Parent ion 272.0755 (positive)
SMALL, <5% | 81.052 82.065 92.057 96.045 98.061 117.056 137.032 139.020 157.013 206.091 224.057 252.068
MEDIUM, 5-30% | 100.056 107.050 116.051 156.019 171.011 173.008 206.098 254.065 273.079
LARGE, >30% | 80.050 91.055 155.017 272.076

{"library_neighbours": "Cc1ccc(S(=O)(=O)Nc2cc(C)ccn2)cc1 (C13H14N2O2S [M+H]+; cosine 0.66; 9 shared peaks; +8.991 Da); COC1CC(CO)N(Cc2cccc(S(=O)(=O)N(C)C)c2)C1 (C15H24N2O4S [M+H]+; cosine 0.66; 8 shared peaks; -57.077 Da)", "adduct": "[M+H-CH3OH]+", "neutral_mass": "303.0941", "formula": "C13H18FNO4S", "fragments": "155.017 C7H7O2S+; 107.050 C7H7O+; 100.056 C5H7FN+; 91.055 C7H7+; 80.050 C5H6N+", "groups": "alcohol; methoxy; sulfonamide; benzene ring; pyrrolidine", "smiles": "COCc1cccc(S(=O)(=O)N2CC(F)CC2CO)c1", "instrument": "Bruker timsTOF Pro 2", "collision_energy": "20 eV", "ccs": "154.1"}
